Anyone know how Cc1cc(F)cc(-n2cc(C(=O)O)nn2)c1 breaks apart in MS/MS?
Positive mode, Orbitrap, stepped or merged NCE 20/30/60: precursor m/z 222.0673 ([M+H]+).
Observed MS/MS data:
> 30 %	148.0554 / 222.0678 [C10H9FN3O2+] / 176.0505 / 109.0445 [C7H6F+]
5–30 %	135.0476 / 129.0444 / 136.0554 / 119.0488 / 83.0288 / 111.0475 / 121.0445 / 150.0712
